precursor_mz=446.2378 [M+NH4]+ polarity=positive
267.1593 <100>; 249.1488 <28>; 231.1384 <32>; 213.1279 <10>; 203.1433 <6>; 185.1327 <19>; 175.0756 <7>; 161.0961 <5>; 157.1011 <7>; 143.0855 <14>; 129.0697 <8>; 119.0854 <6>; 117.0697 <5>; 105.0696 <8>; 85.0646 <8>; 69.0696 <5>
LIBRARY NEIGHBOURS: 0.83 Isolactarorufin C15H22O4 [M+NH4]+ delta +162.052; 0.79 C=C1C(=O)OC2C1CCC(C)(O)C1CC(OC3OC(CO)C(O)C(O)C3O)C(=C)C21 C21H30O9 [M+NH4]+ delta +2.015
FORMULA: C21H32O9
FRAGMENTS: 267.1593 C15H23O4+, 249.1488 C15H21O3+, 231.1384 C15H19O2+, 185.1327 C14H17+, 143.0855 C11H11+
CLASS: Lipids and lipid-like molecules > Prenol lipids > Terpene lactones
SMILES: C=C1C(=O)OC2CC(C)=C(C(C)CCCOC3OC(CO)C(O)C(O)C3O)C(O)C12
INSTRUMENT: Orbitrap ID-X
COLLISION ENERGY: NCE 15/20/60 merged
